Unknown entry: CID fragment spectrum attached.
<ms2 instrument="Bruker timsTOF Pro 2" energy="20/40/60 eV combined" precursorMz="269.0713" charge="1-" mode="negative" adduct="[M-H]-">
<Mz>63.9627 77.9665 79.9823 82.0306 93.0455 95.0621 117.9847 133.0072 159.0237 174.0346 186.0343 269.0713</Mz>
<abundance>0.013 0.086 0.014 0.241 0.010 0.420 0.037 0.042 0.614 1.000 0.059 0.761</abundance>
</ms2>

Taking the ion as [M-H]-, the neutral mass is 269.0713 + 1.0073 = 270.0786 Da.
32 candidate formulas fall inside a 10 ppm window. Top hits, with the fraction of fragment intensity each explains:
C10H14N4O3S -0.3 ppm, 100%
C9H16ClFN2O4 +1.2 ppm, 99%
C7H15FN4O4S -4.5 ppm, 100%
Parsimony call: C10H14N4O3S (-0.3 ppm, RDBE 6) beats C7H15FN4O4S, which covers the fragments equally but needs more heteroatom kinds.
Peak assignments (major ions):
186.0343 C6H8N3O2S-, loss of C4H5NO
174.0346 C5H8N3O2S-, loss of C5H5NO
159.0237 C5H7N2O2S-, loss of C5H6N2O
133.0072 C3H5N2O2S-, loss of C7H8N2O
95.0621 C5H7N2-, loss of C5H6N2O3S
82.0306 C4H4NO-, loss of C6H9N3O2S
77.9665 NO2S-, loss of C10H13N3O
Product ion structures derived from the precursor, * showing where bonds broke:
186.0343 *CNS(=O)(=O)c1cn(C)nc1C
174.0346 *NS(=O)(=O)c1cn(C)nc1C
159.0237 *S(=O)(=O)c1cn(C)nc1C
95.0621 *c1cn(C)nc1C
Assigned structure Cc1nn(C)cc1S(=O)(=O)NCc1ocnc1C; molecular formula C10H14N4O3S.
